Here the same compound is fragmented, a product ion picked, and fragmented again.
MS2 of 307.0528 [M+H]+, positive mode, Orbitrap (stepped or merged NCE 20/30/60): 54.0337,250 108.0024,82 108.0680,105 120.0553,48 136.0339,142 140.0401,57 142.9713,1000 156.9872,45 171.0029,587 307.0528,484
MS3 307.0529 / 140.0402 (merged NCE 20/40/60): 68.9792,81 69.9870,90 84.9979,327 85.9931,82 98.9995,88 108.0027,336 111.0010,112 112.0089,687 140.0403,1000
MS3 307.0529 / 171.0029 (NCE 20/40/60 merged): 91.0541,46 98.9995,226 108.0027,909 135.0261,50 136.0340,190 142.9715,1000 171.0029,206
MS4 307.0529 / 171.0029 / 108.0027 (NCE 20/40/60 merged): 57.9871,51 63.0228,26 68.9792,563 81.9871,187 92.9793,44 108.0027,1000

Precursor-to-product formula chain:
C12H12ClN6S+, minus C4H4N6 gives C8H8ClS+, minus C2H4Cl gives C6H4S+
From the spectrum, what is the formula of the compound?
C12H11ClN6S
Structure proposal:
Clc1ccc(SCCNc2ccc3nnnn3n2)cc1
